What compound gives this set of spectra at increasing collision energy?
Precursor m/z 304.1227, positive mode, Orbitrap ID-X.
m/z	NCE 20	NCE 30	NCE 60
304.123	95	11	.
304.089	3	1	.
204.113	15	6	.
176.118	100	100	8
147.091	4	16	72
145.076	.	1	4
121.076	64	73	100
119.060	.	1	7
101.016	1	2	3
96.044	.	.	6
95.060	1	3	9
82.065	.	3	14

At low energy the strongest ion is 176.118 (C10H14N3+), but at high energy 121.076 (C7H9N2+) outgrows it.
1. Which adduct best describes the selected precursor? [M+H]+
2. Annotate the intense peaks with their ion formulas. 204.113 C11H14N3O+, 176.118 C10H14N3+, 147.091 C9H11N2+, 121.076 C7H9N2+, 82.065 C5H8N+
3. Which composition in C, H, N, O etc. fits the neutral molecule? C14H17N5OS
4. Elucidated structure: O=C(CN1CCN(c2ccccn2)CC1)Nc1nccs1
